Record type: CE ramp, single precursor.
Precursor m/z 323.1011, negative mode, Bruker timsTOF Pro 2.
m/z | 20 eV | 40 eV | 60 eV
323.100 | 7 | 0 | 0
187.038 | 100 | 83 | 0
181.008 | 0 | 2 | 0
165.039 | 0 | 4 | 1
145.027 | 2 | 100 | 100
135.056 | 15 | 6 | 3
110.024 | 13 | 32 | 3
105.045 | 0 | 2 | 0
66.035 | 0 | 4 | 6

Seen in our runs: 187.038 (C9H6F3O-) tops the low-energy scan, 145.027 (C7H4F3-) tops the high-energy scan.
ADDUCT	[M-H]-
FORMULA	C16H15F3N2O2
NAME	4-(1H-pyrrole-2-carbonyl)-2-[4-(trifluoromethyl)phenyl]morpholine
SMILES	O=C(c1ccc[nH]1)N1CCOC(c2ccc(C(F)(F)F)cc2)C1
